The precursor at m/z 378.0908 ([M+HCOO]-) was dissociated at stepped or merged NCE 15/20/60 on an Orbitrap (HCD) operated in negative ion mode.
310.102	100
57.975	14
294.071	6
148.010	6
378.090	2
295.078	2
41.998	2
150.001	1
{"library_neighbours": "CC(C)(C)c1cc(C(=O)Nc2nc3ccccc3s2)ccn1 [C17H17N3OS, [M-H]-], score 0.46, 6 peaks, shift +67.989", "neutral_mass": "333.0936", "candidate_formulas": "C10H15N5O8 (+1.6 ppm), C12H25Cl2NO3S (-1.9 ppm), C13H17ClF5NO (+2.1 ppm), C19H15N3OS (-3.0 ppm); 40 CHNOPSFCl formulas within 5 ppm", "formula": "C19H15N3OS", "fragments": "57.975 CNS-", "smiles": "Cc1ccc(NC(=O)CSc2nc3ccccc3cc2C#N)cc1"}
